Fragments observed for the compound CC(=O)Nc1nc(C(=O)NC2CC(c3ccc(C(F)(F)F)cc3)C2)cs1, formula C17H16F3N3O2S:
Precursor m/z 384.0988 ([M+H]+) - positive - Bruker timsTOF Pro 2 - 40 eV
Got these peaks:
big peaks (over 30%): 126.9961 [C4H3N2OS+]; 159.0423 [C8H6F3+]; 169.0074 [C6H5N2O2S+]; 179.0677; 199.0735 [C11H10F3+]
mid-size peaks (5 to 30%): 130.0781; 159.0598; 164.0438
Collision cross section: 279.5
